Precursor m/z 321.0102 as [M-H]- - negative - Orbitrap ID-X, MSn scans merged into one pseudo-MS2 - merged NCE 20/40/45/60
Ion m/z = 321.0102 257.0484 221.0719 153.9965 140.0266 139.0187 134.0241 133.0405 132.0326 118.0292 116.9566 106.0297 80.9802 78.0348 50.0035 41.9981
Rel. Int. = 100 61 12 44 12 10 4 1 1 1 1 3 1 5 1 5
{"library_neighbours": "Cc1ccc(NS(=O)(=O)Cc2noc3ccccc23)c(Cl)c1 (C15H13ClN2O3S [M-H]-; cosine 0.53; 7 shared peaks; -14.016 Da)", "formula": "C14H11ClN2O3S", "fragments": "257.0484 C14H10ClN2O-; 221.0719 C14H9N2O-; 153.9965 C6H4NO2S-", "neutral_losses": "O2S (sulfur dioxide) to 257.0484", "rdbe": "10", "smiles": "Cc1ccc(N2C(=O)Nc3ccccc3S2(=O)=O)cc1Cl"}
